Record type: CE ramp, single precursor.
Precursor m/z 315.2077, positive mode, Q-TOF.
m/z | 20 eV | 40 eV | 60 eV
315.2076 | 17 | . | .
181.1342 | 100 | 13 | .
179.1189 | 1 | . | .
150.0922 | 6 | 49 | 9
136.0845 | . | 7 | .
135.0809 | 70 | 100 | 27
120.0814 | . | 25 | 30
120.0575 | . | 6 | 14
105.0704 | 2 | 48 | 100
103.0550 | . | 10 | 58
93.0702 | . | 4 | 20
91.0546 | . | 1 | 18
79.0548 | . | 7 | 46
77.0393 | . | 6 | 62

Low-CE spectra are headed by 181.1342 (C10H17N2O+); high-CE spectra are headed by 105.0704 (C8H9+).
Note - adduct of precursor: [M+H]+. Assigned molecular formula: C19H26N2O2. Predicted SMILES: COc1ccccc1C(C)N(C)Cc1ncc(C)c(OC)c1C. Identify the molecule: [(4-methoxy-3,5-dimethylpyridin-2-yl)methyl][1-(2-methoxyphenyl)ethyl]methylamine.
